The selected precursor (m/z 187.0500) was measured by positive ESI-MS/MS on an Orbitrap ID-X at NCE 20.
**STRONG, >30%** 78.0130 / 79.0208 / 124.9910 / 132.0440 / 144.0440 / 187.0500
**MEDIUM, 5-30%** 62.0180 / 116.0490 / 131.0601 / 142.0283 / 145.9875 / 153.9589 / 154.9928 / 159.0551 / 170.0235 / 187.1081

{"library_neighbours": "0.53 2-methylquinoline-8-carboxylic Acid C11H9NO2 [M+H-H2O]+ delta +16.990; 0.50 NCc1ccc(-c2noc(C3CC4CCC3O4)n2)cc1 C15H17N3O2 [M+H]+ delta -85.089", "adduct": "[M+H-H2O]+", "formula": "C10H8N2O3", "groups": "carboxylic acid, lactam, benzene ring", "name": "5-oxo-4-phenyl-4,5-dihydro-1H-pyrazole-3-carboxylic acid", "smiles": "O=C(O)C1=NNC(=O)C1c1ccccc1"}
